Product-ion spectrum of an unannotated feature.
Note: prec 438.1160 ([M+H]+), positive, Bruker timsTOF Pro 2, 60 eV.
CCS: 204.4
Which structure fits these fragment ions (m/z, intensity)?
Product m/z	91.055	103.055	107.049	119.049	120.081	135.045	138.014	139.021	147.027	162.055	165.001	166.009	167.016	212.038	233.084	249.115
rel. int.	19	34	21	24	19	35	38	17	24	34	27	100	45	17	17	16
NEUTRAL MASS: 437.1079
PRECURSOR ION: C19H24N3O5S2+
FRAGMENTS: 212.038 C9H10NO3S+; 167.016 C8H7O2S+; 165.001 C8H5O2S+; 147.027 C9H7S+; 120.081 C8H10N+; 119.049 C8H7O+; 103.055 C8H7+; 91.055 C7H7+
DIAGNOSTIC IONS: 91.055 = benzyl/tropylium
FORMULA: C19H23N3O5S2
RDBE: 10
GROUPS: amide, sulfonamide, benzene ring
SMILES: CNS(=O)(=O)c1ccc(C)c(C(=O)N2CCc3c(cccc3S(=O)(=O)NC)C2)c1
